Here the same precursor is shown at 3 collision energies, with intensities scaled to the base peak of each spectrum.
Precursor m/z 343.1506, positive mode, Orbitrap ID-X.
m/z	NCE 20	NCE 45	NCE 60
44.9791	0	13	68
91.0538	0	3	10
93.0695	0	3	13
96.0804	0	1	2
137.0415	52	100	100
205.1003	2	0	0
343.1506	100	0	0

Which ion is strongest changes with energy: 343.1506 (C16H27N2O2S2+) at the low end, 137.0415 (C8H9S+) at the high end.
Q: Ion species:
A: [M+H]+
Q: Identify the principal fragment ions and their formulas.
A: 137.0415 C8H9S+, 93.0695 C7H9+, 91.0538 C7H7+, 44.9791 CHS+
Q: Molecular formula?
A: C16H26N2O2S2
Q: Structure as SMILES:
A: CCS(=O)(=O)NCC1CCN(Cc2ccccc2SC)CC1
